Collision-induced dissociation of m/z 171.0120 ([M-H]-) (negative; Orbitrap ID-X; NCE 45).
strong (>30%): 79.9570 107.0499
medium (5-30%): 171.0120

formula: C7H8O3S
fragments: 79.9570 O3S-
rdbe: 4
class: Benzenoids > Benzene and substituted derivatives > Benzenesulfonic acids and derivatives
smiles: Cc1ccc(S(=O)(=O)O)cc1
name: P-toluenesulfonic acid
